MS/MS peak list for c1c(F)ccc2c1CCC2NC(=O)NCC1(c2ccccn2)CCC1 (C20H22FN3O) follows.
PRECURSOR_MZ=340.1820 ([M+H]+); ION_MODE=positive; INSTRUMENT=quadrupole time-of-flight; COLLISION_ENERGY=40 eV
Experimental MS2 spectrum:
(189.1026, 57.8)
(163.1233, 14.2)
(161.0713, 25.1)
(146.0968, 100.0)
(144.0811, 7.8)
(135.0610, 69.6)
(133.0451, 3.2)
(131.0730, 8.1)
(130.0656, 2.4)
(118.0654, 29.5)
(117.0576, 12.4)
(115.0547, 6.0)
